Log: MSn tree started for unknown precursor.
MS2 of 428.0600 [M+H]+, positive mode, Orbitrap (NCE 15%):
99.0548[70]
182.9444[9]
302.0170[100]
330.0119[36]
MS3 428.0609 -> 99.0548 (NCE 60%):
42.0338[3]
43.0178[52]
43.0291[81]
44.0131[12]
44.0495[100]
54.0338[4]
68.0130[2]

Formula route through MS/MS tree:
C20H19BrN3O3+ -(C16H12BrNO2)-> C4H7N2O+
Molecular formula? C20H18BrN3O3
Structure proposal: Cc1cc(NC(=O)C(Cc2ccccc2)NC(=O)c2cccc(Br)c2)no1
